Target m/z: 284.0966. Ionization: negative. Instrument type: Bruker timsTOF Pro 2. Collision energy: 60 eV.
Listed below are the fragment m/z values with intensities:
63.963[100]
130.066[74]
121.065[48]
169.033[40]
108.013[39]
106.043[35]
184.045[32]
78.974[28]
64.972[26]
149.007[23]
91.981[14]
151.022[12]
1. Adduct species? [M-H]-
2. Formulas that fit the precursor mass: C13H19NO4S (+1.4 ppm), C10H20FNO5S (-2.6 ppm), C8H20ClN5O2S (+4.4 ppm), C13H20ClN3S (-9.7 ppm); 28 CHNOPSFCl formulas within 10 ppm
3. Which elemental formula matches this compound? C13H19NO4S
4. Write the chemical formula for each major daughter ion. 184.045 C8H10NO2S-, 169.033 C8H9O2S-, 151.022 C8H7OS-, 149.007 C8H5OS-, 108.013 C2H6NO2S-, 64.972 HO2S-, 63.963 O2S-
5. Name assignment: 2-(N-ethyl-2-ethylbenzenesulfonamido)propanoic acid
6. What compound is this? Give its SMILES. c1cccc(CC)c1S(=O)(=O)N(CC)C(C)C(=O)O
